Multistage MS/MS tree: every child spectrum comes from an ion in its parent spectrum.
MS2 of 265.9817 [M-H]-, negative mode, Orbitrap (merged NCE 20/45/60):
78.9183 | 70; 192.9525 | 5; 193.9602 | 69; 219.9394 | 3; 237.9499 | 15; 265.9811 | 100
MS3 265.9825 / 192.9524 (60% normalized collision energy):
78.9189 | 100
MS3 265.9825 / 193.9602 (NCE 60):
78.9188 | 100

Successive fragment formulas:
C11H9BrNO2-, minus C3H5O2 gives C8H4BrN-
C11H9BrNO2-, minus C3H4O2 gives C8H5BrN-
formula: C11H10BrNO2
class: Organoheterocyclic compounds > Indoles and derivatives
smiles: CCOC(=O)c1c[nH]c2cc(Br)ccc12
name: ethyl 6-bromo-1H-indole-3-carboxylate
reported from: Iotrochota purpurea
